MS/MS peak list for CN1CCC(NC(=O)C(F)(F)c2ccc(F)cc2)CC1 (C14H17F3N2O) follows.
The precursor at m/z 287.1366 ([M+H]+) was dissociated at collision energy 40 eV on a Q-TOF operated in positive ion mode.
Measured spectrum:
STRONG (> 30 %): 98.0976 [C6H12N+]; 125.1084 [C7H13N2+]; 108.0818; 96.0818 [C6H10N+]. MEDIUM (5–30 %): 93.0582; 70.0666 [C4H8N+]; 94.0664; 107.0738.
